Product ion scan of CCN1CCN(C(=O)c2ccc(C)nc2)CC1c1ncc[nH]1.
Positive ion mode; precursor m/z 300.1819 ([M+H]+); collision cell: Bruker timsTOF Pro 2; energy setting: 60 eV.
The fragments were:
| m/z | rel. int. |
|---|---|
| 92.050 | 999 |
| 120.045 | 415 |
| 97.076 | 253 |
| 112.100 | 161 |
| 65.038 | 84 |
| 147.056 | 81 |
| 69.045 | 41 |
| 202.134 | 41 |
| 83.060 | 29 |
CCS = 170.6
